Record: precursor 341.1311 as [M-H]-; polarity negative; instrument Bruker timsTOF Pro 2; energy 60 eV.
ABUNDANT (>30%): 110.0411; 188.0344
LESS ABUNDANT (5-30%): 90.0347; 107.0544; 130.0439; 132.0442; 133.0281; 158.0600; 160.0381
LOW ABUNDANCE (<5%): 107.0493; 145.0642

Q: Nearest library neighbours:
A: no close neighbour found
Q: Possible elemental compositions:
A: C19H19FN2O3 (+1.2 ppm), C11H18N8O5 (-4.8 ppm), C13H28Cl2N4S (-8.2 ppm); 63 CHNOPSFCl formulas within 10 ppm
Q: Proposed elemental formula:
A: C19H19FN2O3
Q: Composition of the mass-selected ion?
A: C19H18FN2O3-
Q: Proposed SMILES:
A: CN(C(=O)Cc1cccc(O)c1)C1CCN(c2ccccc2F)C1=O
